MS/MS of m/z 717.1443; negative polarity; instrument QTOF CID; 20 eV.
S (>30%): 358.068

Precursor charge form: [2M-H]-
Assigned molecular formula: C14H13ClF3N5O
Precursor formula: C28H25Cl2F6N10O2-
